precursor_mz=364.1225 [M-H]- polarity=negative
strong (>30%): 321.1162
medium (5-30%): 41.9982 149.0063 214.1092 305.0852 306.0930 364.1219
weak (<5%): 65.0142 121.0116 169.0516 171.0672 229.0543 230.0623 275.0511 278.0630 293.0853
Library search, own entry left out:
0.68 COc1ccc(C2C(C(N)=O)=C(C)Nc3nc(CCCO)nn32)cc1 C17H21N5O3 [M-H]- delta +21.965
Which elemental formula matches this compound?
C19H19N5OS
Any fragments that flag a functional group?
41.9982 = cyanate
Does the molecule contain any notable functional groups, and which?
amide; nitrile; thioether; benzene ring; pyridine
Proposed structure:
CCc1c(C#N)c(SC(C(N)=O)c2ccccc2)nc(N(C)C)c1C#N
Instrument:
Orbitrap ID-X, MSn scans merged into one pseudo-MS2
CE:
NCE 15/20/40/60 merged
